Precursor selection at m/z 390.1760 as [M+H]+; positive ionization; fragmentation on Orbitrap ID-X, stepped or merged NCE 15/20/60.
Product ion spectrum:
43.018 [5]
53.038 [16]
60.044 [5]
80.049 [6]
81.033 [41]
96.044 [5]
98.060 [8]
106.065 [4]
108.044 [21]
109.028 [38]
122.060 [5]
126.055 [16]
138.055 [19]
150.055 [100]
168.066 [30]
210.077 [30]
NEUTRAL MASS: 389.1686
PRECURSOR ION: C17H28NO9+
FRAGMENTS: 210.077 C10H12NO4+, 168.066 C8H10NO3+, 150.055 C8H8NO2+, 109.028 C6H5O2+, 81.033 C5H5O+
FORMULA: C17H27NO9
RDBE: 5
CLASS: Carbohydrates and carbohydrate conjugates
GROUPS: ester, amide
SMILES: CC(=O)NC1C(OC(C)C)OC(COC(C)=O)C(OC(C)=O)C1OC(C)=O
